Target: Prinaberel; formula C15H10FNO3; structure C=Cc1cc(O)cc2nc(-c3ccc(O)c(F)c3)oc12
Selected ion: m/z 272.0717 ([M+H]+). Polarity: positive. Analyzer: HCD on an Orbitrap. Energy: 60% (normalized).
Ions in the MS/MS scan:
m=77.038 i=28 | m=79.054 i=43 | m=95.049 i=51 | m=107.049 i=100 | m=134.036 i=12 | m=138.035 i=17 | m=139.019 i=20 | m=272.072 i=18
